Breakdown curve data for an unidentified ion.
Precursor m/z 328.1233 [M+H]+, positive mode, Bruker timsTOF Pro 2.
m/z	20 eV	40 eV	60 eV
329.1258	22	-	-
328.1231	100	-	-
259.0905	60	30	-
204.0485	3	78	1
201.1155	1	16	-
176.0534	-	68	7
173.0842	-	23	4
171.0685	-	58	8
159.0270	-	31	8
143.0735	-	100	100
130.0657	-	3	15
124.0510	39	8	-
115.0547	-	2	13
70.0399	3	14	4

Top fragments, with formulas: 259.0905 C14H15N2OS+, 176.0534 C10H10NS+, 159.0270 C10H7S+, 124.0510 C5H6N3O+, 70.0399 C2H4N3+
What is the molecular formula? C16H17N5OS
Structure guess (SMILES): O=C(CCn1cncn1)Nc1nc2c3c(ccc2s1)CCCC3
